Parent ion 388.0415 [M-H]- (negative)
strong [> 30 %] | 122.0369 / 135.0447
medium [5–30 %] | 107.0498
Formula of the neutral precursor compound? C19H16ClNO4S. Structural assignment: c1cc(OCc2nc(-c3ccccc3Cl)cs2)cc(C)c1OCC(=O)O. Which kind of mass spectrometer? Orbitrap ID-X. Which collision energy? 60% (normalized).
